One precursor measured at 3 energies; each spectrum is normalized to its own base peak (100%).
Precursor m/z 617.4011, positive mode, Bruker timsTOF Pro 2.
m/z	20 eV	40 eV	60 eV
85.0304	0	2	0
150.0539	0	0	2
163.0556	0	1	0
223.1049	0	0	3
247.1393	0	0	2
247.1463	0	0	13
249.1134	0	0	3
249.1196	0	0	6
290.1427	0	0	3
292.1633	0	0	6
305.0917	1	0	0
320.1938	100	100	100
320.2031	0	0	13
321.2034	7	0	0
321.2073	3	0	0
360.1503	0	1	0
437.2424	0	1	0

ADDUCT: [2M+Na]+
FORMULA: C15H27N3O3
SMILES: CCN(CC(=O)N1CCCC(O)(CC(=O)NC)C1)C1CC1
